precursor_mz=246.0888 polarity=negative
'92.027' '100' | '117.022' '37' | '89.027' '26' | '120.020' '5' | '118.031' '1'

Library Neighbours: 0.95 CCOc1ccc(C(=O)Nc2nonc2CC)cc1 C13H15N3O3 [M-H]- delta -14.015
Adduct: [M-H]-
Formula: C12H13N3O3
Smiles: n1onc(C)c1NC(=O)c1ccc(OCC)cc1
Instrument: Bruker timsTOF Pro 2
Collision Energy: 60 eV
Ccs: 159.3
